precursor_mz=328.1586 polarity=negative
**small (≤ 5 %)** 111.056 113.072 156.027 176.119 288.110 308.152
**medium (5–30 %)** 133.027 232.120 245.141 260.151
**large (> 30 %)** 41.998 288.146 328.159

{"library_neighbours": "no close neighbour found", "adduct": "[M-H]-", "neutral_mass": "329.1663", "formula": "C14H21F2N5O2", "diagnostic_ions": "41.998 = cyanate", "smiles": "FC(F)c1c(NC(=O)N2CCNC(=O)C2C)cnn1CC(C)C", "instrument": "Orbitrap ID-X", "collision_energy": "merged NCE 20/30/60"}
